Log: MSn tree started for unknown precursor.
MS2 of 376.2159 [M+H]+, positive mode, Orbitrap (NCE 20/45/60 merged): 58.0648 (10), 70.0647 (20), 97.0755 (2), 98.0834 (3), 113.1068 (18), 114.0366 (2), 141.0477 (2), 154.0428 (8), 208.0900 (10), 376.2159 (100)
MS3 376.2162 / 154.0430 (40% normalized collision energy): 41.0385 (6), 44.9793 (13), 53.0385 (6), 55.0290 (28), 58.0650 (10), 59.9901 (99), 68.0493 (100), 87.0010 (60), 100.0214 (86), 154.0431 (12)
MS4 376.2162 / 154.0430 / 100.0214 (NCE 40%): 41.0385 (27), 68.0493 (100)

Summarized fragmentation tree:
C19H30N5OS+, minus C13H22N2O gives C6H8N3S+, minus C2H2N2 gives C4H6NS+
formula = C19H29N5OS
smiles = CN1CCN(CC#CCOC2CCN(c3nc(C4CC4)ns3)CC2)CC1
